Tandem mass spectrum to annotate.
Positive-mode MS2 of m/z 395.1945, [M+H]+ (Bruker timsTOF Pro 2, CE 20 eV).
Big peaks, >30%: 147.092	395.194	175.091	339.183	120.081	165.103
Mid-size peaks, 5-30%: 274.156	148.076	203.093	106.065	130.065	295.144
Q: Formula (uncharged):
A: C19H22N8O2
Q: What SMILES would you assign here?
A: NC(=O)CCN(C(=O)C1CCN(c2ccc3nnnn3n2)CC1)c1ccccc1
Q: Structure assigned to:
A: 3-[N-phenyl-1-(1-{[1,2,3,4]tetrazolo[1,5-b]pyridazin-6-yl}piperidin-4-yl)formamido]propanamide
